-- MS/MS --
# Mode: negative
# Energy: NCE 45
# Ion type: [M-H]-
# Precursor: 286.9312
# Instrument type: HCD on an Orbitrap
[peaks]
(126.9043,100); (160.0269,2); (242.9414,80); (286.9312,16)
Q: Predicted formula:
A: C8H5IN2O2
Q: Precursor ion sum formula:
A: C8H4IN2O2-
Q: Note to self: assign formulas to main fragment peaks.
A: 242.9414 C7H4IN2-; 126.9043 I-
Q: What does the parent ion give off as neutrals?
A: CO2 (carbon dioxide) to 242.9414
Q: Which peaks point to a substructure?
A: 126.9043 = iodide
Q: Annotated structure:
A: O=C(O)c1cnc2c(I)c[nH]c2c1
